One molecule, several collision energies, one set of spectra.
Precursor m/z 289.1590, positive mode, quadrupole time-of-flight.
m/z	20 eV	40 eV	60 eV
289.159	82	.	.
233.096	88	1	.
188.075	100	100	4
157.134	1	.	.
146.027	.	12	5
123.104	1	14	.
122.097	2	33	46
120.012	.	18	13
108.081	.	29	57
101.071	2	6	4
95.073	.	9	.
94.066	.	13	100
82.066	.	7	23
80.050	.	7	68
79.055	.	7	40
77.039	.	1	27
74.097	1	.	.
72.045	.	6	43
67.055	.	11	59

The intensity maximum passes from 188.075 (C8H14NO2S+) at low energy to 94.066 (C6H8N+) at high energy.
- What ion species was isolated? [M+H]+
- From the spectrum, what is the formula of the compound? C13H24N2O3S
- Connectivity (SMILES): CC(C)(C)NC(=O)CN1CCS(=O)(=O)CC1C1CC1
